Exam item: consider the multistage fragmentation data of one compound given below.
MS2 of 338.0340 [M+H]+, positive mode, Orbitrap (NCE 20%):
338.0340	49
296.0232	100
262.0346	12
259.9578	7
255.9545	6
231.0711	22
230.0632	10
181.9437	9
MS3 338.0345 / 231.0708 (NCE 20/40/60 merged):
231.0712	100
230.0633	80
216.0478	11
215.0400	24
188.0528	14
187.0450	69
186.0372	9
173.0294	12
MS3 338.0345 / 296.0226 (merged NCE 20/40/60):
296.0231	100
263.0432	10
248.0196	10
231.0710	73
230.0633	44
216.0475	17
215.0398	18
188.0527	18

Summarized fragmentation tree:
C15H16NO2S3+, minus C2H2O gives C13H14NOS3+
Which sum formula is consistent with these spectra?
C15H15NO2S3
SMILES:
COc1ccc2c(c1)N(C(C)=O)C(C)(C)c1ssc(=S)c1-2
